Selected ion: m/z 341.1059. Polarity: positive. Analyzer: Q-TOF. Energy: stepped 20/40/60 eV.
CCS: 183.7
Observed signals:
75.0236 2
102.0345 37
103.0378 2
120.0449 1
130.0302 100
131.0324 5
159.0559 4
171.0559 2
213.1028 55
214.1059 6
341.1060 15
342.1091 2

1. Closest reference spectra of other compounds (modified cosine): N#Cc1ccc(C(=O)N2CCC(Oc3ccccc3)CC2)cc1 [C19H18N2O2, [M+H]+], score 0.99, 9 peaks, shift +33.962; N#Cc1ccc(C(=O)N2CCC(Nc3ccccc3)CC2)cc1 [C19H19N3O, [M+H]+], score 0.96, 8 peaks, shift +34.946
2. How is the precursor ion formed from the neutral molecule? [M+H]+
3. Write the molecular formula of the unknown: C19H17ClN2O2
4. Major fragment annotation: 213.1028 C13H13N2O+, 130.0302 C8H4NO+, 102.0345 C7H4N+
5. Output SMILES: N#Cc1cccc(C(=O)N2CCC(Oc3ccccc3Cl)CC2)c1
